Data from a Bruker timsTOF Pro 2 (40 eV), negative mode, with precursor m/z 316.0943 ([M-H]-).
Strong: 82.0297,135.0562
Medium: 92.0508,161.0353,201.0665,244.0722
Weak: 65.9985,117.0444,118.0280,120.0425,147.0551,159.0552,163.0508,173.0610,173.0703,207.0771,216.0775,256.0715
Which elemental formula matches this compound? C15H15N3O5
Please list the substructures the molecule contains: carboxylic acid, amide, benzene ring
Q: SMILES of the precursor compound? Cc1ocnc1C(=O)Nc1ccc(C(=O)NCCC(=O)O)cc1
Chemical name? 3-{[4-(5-methyl-1,3-oxazole-4-amido)phenyl]formamido}propanoic acid
